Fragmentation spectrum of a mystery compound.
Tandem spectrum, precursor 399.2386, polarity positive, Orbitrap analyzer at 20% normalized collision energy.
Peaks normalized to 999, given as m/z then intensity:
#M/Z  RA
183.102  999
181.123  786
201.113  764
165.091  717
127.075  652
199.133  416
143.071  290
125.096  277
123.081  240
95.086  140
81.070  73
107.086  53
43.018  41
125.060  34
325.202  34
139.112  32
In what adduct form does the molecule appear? [M+H]+. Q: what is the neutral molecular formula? C21H34O7. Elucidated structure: CCC(CC1CCC(C(C)C(=O)O)O1)OC(=O)C(C)C1CCC(CC(C)=O)O1.
